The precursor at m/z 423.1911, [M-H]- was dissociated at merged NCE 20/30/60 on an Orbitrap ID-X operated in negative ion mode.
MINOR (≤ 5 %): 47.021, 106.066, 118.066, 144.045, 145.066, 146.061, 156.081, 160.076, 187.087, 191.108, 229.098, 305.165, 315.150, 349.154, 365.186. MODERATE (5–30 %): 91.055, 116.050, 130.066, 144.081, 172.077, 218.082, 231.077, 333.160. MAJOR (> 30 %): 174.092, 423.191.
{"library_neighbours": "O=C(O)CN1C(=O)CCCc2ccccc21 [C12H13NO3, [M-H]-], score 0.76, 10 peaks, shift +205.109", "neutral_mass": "424.1998", "formula": "C24H28N2O5", "fragments": "231.077 C12H11N2O3-; 174.092 C11H12NO-; 130.066 C9H8N-; 116.050 C8H6N-; 91.055 C7H7-", "name": "benazepril", "smiles": "CCOC(=O)C(CCc1ccccc1)NC1CCc2ccccc2N(CC(=O)O)C1=O"}
